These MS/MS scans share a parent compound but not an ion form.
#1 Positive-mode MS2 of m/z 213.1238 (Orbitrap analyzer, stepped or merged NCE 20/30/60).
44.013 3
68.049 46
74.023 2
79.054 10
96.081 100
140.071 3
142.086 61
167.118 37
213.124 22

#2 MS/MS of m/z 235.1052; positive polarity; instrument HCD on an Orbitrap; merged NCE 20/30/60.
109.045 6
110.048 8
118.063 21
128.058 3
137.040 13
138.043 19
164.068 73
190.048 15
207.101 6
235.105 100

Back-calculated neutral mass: 212.1165 from 213.1238 as [M+H]+; 212.1160 from 235.1052 as [M+Na]+.
1. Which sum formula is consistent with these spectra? C10H16N2O3
2. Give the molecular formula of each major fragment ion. from the [M+Na]+ precursor, 190.048 C8H9NNaO3+, 164.068 C7H11NNaO2+, 118.063 C6H9NNa+, 110.048 C5H6N2O+
3. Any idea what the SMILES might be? CCNC(=O)N1C2CCC(C2)C1C(=O)O
